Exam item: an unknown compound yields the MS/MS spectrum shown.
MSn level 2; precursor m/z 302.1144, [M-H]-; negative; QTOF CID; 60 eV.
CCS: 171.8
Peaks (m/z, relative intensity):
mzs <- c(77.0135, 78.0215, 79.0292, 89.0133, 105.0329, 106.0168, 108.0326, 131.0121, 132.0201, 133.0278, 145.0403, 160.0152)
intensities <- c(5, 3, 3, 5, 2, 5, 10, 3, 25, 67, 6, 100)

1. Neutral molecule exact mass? 303.1219
2. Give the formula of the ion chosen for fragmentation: C15H16N3O4-
3. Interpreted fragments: 160.0152 C7H2N3O2-; 133.0278 C8H5O2-; 132.0201 C6H2N3O-
4. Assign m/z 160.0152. C7H2N3O2-
5. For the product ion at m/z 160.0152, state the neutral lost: C8H14O2
6. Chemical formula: C15H17N3O4
7. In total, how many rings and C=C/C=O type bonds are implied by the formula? 9
8. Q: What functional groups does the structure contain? carboxylic acid, amide, pyridine
9. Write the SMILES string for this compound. Cc1noc2ncc(NC(=O)C3CCCC(C(=O)O)C3)cc12
